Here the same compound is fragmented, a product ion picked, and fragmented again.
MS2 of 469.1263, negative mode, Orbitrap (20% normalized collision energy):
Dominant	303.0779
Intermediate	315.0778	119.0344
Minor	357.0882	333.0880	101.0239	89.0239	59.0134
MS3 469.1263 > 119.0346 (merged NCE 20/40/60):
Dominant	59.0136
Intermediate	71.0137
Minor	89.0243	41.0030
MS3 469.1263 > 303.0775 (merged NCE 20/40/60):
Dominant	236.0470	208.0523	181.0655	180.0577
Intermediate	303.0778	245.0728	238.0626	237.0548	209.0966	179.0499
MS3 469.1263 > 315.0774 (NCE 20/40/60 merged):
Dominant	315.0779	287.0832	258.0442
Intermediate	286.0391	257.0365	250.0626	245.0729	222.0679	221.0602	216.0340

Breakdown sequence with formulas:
C22H26ClO9- -(C18H19ClO5)-> C4H7O4-
C22H26ClO9- -(C5H10O6)-> C17H16ClO3-
C22H26ClO9- -(C4H10O6)-> C18H16ClO3-
ADDUCT	[M+HCOO]-
FORMULA	C21H25ClO7
NAME	Dapagliflozin impurity
SMILES	CCOc1ccc(Cc2cc(C3(O)OC(CO)C(O)C(O)C3O)ccc2Cl)cc1
